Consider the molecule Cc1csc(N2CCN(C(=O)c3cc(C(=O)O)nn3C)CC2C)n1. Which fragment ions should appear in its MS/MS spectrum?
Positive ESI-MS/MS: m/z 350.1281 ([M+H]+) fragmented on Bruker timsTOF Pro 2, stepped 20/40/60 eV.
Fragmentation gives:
strong (>30%): 153.030 [C6H5N2O3+] 350.129 [C15H20N5O3S+]
medium (5-30%): 81.046 [C4H5N2+] 112.076 [C6H10NO+] 141.048 [C6H9N2S+] 236.103 [C11H14N3O3+] 306.139 [C14H20N5OS+] 332.118 [C15H18N5O2S+]
weak (<5%): 109.040 [C5H5N2O+] 115.033 [C4H7N2S+] 155.065 [C7H11N2S+] 275.098 [C13H15N4OS+]
